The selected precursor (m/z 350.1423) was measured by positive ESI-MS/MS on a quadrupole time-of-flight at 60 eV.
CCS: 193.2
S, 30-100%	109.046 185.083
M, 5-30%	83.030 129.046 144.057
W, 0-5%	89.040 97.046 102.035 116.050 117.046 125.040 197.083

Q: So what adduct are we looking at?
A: [M+H]+
Q: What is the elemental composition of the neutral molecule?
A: C19H16FN5O
Q: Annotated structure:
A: Cc1nnc(-c2cccc(C#N)c2)n1CC(=O)NCc1ccccc1F
Q: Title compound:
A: 2-[3-(3-cyanophenyl)-5-methyl-4H-1,2,4-triazol-4-yl]-N-[(2-fluorophenyl)methyl]acetamide
